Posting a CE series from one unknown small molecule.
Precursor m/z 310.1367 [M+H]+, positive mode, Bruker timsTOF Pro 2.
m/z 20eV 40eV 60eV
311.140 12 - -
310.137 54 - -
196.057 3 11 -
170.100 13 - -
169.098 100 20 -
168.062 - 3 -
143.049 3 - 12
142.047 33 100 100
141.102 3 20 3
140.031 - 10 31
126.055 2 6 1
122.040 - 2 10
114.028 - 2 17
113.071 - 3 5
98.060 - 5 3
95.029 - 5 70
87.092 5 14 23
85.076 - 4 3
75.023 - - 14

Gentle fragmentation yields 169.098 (C8H13N2O2+) as the main ion, while stronger fragmentation makes 142.047 (C7H6F2N+) the main ion.
1. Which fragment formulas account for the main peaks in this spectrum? 196.057 C10H8F2NO+; 169.098 C8H13N2O2+; 142.047 C7H6F2N+; 141.102 C7H13N2O+; 140.031 C7H4F2N+; 122.040 C7H5FN+; 114.028 C6H4F2+; 95.029 C6H4F+
2. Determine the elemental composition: C15H17F2N3O2
3. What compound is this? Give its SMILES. C1CNCCN1C(=O)C1CC(=O)N(c2ccc(F)cc2F)C1
4. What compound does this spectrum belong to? 1-(2,4-difluorophenyl)-4-(piperazine-1-carbonyl)pyrrolidin-2-one
